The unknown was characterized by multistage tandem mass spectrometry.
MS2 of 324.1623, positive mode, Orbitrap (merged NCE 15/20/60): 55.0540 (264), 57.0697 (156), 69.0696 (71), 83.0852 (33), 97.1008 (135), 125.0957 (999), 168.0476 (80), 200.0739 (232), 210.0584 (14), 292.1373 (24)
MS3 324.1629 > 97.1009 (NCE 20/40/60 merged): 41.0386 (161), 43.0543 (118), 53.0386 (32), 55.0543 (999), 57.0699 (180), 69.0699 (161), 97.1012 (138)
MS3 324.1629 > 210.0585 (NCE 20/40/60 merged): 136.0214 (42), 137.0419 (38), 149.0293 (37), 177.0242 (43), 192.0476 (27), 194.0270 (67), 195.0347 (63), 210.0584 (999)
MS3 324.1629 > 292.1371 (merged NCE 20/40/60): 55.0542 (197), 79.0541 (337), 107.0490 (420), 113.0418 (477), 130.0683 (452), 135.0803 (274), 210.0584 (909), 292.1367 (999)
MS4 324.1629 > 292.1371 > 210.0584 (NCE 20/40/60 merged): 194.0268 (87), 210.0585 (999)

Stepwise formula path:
C17H26NO3S+ -(C10H13NO3S)-> C7H13+
C17H26NO3S+ -(C7H14O)-> C10H12NO2S+
C17H26NO3S+ -(CH4O)-> C16H22NO2S+ -(C6H10)-> C10H12NO2S+
What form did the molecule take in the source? [M+H]+
Best-fit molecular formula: C17H25NO3S
Resolved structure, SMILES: CCc1c(C)sc(NC(=O)C2C(C)(C)C2(C)C)c1C(=O)OC
